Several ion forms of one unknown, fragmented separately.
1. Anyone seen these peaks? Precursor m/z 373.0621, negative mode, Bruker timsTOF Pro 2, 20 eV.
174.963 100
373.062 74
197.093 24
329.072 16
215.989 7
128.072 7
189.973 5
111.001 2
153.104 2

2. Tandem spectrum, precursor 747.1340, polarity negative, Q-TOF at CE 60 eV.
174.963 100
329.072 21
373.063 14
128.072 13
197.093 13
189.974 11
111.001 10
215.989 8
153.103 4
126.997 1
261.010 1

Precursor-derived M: 374.0694 from 373.0621 as [M-H]-; 374.0706 from 747.1340 as [2M-H]-.
Q: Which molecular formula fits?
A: C15H19ClN2O5S
Q: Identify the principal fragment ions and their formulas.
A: from the [M-H]- precursor, 329.072 C14H18ClN2O3S-; 215.989 C8H7ClNO2S-; 197.093 C9H13N2O3-; 174.963 C6H4ClO2S-; 128.072 C6H10NO2-
Q: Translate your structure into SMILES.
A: C(C=C)CC(NC(=O)C(C)NS(=O)(=O)c1ccc(Cl)cc1)C(=O)O
Q: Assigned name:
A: 2-[2-(4-chlorobenzenesulfonamido)propanamido]hex-5-enoic acid
